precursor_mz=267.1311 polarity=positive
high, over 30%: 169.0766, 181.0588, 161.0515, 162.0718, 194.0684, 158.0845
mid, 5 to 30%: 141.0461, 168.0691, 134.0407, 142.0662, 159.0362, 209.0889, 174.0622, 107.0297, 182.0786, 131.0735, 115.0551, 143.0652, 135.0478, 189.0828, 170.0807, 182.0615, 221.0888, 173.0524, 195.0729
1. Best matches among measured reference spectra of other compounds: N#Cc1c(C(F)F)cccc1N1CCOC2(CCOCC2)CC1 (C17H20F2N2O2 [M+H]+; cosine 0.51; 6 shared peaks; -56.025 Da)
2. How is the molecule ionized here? [M+H]+
3. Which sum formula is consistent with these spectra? C14H16F2N2O
4. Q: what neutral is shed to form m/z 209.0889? C3H6O
5. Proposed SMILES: CC1CN(c2cccc(C(F)F)c2C#N)CCCO1
6. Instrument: Bruker timsTOF Pro 2
7. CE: 40 eV
8. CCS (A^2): 156.6
